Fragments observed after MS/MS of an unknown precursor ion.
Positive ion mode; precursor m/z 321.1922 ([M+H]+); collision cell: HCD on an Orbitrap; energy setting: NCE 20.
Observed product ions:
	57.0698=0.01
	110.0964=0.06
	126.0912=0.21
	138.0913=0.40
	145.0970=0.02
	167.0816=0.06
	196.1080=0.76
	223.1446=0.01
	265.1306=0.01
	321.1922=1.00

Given [M+H]+, one obtains M = 321.1922 - 1.0073 = 320.1849 Da.
Considering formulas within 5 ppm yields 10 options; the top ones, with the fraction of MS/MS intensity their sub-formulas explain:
C16H24N4O3 +0.3 ppm, 100%
C9H24N10OS -1.9 ppm, 99%
C11H25ClN8O +2.9 ppm, 98%
C13H25FN4O4 -3.3 ppm, 46%
C10H25N8O2P +3.5 ppm, 99%
Assigned: C16H24N4O3; ppm error +0.3; rings + double bonds 7.
Peak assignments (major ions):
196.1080 C9H14N3O2+, loss of C7H11NO
167.0816 C8H11N2O2+, loss of C8H14N2O
138.0913 C8H12NO+, loss of C8H13N3O2
126.0912 C7H12NO+, loss of C9H13N3O2
110.0964 C7H12N+, loss of C9H13N3O3
Putative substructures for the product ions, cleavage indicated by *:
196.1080 *CN1CCN2C(=O)N(CC)C(=O)C2C1
167.0816 *CCN1C(=O)N(CC)C(=O)C1C*
138.0913 *Cc1nc(C(C)(C)C)co1
126.0912 *c1nc(C(C)(C)C)co1
Note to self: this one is CCN1C(=O)C2CN(Cc3nc(C(C)(C)C)co3)CCN2C1=O, C16H24N4O3.
Configuration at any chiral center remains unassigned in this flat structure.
